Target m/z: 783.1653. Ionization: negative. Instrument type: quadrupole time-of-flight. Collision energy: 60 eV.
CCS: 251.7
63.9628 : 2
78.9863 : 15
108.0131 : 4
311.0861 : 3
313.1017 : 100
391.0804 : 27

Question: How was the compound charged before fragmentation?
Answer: [2M-H]-
Question: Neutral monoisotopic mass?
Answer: 392.0865
Question: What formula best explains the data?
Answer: C12H19F3N2O7S
Question: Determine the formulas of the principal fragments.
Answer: 313.1017 C11H16F3N2O5-, 311.0861 C11H14F3N2O5-, 108.0131 C2H6NO2S-, 78.9863 CH3O2S-
Question: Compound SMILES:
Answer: CS(=O)(=O)N(CC(=O)O)CC1CN(C(=O)COCC(F)(F)F)CCO1
